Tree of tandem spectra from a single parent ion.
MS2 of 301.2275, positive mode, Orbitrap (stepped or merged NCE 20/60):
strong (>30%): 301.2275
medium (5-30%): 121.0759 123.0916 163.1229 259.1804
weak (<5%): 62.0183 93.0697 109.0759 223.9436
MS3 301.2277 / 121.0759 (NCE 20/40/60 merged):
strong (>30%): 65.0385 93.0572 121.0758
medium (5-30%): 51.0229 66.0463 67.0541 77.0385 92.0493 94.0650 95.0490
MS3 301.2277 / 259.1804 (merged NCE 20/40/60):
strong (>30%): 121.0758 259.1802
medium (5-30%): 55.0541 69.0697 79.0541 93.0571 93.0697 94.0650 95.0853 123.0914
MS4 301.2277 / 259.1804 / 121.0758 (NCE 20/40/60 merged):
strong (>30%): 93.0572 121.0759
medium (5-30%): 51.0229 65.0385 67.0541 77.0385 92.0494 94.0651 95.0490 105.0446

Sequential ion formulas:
C19H29N2O+, minus C12H20O gives C7H9N2+
C19H29N2O+, minus C3H6 gives C16H23N2O+, minus C9H14O gives C7H9N2+
ADDUCT: [M+H]+
FORMULA: C19H28N2O
SMILES: O=C(CCC1CCCCC1)Nc1cccc(N2CCCC2)c1
